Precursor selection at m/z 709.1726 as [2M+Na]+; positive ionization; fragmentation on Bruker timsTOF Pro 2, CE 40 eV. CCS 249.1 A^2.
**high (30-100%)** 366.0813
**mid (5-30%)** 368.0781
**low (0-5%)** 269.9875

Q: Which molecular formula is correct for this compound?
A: C15H21NO4S2
Q: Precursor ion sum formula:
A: C30H42N2NaO8S4+
Q: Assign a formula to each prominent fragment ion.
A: 366.0813 C15H21NNaO4S2+
Q: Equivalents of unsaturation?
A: 6
Q: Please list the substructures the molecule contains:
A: ester, methoxy, sulfonamide, thiophene
Q: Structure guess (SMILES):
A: COC(=O)c1scc(C)c1S(=O)(=O)NCCC1=CCCCC1
